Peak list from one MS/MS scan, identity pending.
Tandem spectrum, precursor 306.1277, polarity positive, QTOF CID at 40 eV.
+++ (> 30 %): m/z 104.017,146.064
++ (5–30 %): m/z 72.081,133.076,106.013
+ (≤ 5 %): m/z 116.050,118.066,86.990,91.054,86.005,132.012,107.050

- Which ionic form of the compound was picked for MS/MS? [M+H]+
- Formula, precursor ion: C15H20N3O2S+
- Any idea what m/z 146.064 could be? C6H12NOS+
- m/z 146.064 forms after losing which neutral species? C9H8N2O
- Elemental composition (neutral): C15H19N3O2S
- Annotated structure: Cc1ccccc1-c1noc(CSCC(=O)NC(C)C)n1
